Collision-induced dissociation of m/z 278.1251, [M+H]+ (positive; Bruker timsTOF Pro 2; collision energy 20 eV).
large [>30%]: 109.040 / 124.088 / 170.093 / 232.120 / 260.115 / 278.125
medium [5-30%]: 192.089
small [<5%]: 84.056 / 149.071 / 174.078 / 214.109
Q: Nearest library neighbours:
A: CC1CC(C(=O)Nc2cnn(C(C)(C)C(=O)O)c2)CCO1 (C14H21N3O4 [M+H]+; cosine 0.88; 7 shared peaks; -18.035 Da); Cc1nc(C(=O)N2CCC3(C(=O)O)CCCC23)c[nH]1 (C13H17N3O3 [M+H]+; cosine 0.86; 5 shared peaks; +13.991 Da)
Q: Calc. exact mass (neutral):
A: 277.1175
Q: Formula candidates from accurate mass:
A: C12H15N5O3 (+1.2 ppm), C9H16FN5O4 (-2.9 ppm), C7H16ClN9O (+4.3 ppm), C10H12FN9 (-7.7 ppm); 15 CHNOPSFCl formulas within 10 ppm
Q: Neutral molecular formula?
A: C12H15N5O3
Q: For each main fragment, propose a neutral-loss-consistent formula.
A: 260.115 C12H14N5O2+, 232.120 C11H14N5O+, 170.093 C7H12N3O2+
Q: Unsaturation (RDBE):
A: 8
Q: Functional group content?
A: carboxylic acid; amide; pyrazole
Q: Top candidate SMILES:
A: Cc1cc(C(=O)Nc2ccn(C(C)(C)C(=O)O)n2)n[nH]1
